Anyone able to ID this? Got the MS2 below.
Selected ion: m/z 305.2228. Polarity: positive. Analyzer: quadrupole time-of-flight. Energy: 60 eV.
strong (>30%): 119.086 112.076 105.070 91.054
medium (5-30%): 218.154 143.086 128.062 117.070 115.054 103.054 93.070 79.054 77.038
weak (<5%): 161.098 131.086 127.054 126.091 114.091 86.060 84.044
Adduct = [M+H]+
Formula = C18H28N2O2
Smiles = Cc1ccc(CCCC(=O)N(C)CCN2CCOCC2)cc1
